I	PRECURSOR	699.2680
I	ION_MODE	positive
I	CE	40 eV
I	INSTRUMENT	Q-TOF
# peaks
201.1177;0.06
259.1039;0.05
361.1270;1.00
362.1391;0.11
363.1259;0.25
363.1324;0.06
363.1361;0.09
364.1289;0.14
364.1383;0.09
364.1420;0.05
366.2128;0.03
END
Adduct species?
[2M+Na]+
Which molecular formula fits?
C17H23ClN2O3
Groups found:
urea; benzene ring; pyrrolidine; aryl chloride
SMILES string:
O=C(NCCOc1ccc(Cl)cc1)N1CCC2(CCOCC2)C1
Any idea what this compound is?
N-[2-(4-chlorophenoxy)ethyl]-8-oxa-2-azaspiro[4.5]decane-2-carboxamide
